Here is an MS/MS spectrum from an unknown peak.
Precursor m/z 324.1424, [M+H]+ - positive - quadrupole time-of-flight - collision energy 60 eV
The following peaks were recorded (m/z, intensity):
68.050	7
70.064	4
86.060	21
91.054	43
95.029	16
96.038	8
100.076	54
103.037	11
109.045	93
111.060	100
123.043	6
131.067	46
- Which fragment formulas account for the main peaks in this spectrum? 131.067 C7H9F2+; 111.060 C7H8F+; 109.045 C7H6F+; 103.037 C5H5F2+; 100.076 C5H10NO+; 91.054 C7H7+; 86.060 C4H8NO+; 68.050 C4H6N+
- Determine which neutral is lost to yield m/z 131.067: C7H12FNO4
- What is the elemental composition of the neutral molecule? C14H20F3NO4
- Functional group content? carboxylic acid; amide; methoxy; pyrrolidine; trifluoromethyl
- Resolved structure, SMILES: COC1(C(=O)O)CCN(C(=O)C2CCCC(C(F)(F)F)C2)C1
